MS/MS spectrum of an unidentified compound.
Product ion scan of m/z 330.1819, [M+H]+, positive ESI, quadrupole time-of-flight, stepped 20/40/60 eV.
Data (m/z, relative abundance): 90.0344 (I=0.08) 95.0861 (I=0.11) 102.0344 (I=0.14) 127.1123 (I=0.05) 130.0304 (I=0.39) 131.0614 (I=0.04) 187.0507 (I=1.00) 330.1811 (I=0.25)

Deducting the [M+H]+ adduct from the precursor gives 330.1819 - 1.0073 = 329.1746 Da.
Against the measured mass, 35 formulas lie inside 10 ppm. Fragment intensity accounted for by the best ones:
C11H23N9OS 0.0 ppm, 79%
C18H23N3O3 +2.1 ppm, 100%
C12H24N7O2P +5.2 ppm, 79%
C11H20FN9O2 +6.8 ppm, 100%
C16H22F3N3O +9.5 ppm, 79%
Tied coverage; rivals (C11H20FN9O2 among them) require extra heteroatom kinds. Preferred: C18H23N3O3, +2.1 ppm, RDBE 9.
How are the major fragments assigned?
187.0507 C10H7N2O2+, loss of C8H17NO
131.0614 C8H7N2+, loss of C10H17NO3
130.0304 C8H4NO+, loss of C10H20N2O2
127.1123 C8H15O+, loss of C10H9N3O2
102.0344 C7H4N+, loss of C11H20N2O3
95.0861 C7H11+, loss of C11H13N3O3
90.0344 C6H4N+, loss of C12H20N2O3
The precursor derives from N-(3-methoxy-2,2,3-trimethylcyclobutyl)-2-(3-methyl-1,2,4-oxadiazol-5-yl)benzamide (C18H23N3O3), SMILES COC1(C)CC(NC(=O)c2ccccc2-c2nc(C)no2)C1(C)C.
